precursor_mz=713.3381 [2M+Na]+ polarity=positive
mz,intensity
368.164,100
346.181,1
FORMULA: C20H24FNO3
PRECURSOR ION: C40H48F2N2NaO6+
RDBE: 9
INSTRUMENT: Bruker timsTOF Pro 2
COLLISION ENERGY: 40 eV
CCS: 275.3
